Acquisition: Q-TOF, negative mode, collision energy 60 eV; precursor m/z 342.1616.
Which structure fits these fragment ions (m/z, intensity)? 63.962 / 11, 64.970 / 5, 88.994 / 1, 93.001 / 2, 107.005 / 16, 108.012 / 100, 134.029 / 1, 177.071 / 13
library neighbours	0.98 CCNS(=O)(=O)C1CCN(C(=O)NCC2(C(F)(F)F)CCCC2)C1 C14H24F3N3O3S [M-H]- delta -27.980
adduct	[M-H]-
formula	C14H25N5O3S
fragments	108.012 C2H6NO2S-, 64.970 HO2S-, 63.962 O2S-
groups	sulfonamide; urea; pyrrolidine; pyrazole
smiles	CCNS(=O)(=O)C1CCN(C(=O)Nc2cnn(C(C)(C)C)c2)C1
